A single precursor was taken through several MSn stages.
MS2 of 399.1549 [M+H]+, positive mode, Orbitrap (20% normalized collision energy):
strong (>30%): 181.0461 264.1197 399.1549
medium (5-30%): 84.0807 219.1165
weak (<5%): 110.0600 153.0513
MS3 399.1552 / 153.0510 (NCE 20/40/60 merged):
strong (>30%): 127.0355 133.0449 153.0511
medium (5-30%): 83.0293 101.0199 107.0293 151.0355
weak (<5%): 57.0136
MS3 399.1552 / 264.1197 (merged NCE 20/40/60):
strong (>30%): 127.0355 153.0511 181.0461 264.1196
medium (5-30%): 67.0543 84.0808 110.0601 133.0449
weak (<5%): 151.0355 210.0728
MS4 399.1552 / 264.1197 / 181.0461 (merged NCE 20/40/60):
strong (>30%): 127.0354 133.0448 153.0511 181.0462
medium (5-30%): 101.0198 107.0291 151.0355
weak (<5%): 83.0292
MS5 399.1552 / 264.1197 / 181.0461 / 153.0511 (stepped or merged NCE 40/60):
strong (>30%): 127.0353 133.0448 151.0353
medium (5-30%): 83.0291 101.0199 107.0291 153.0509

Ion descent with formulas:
C19H25F2N2O3S+, minus C10H18N2O3S gives C9H7F2+
C19H25F2N2O3S+, minus C4H9NO2S gives C15H16F2NO+, minus C5H9N gives C10H7F2O+, minus CO gives C9H7F2+
FORMULA	C19H24F2N2O3S
SMILES	O=C(C1CC1c1c(F)cccc1F)N1CCC(N2CCS(=O)(=O)CC2)CC1
